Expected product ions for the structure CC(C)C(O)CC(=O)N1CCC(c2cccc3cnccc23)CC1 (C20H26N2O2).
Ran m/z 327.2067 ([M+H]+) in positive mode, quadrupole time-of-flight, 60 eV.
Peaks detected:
large (above 30% of base peak): 142.0659; 156.0815; 158.0971; 168.0813; 170.0973. medium (5-30%): 143.0742; 154.0661; 213.1391.
Ion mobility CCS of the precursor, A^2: 182.2
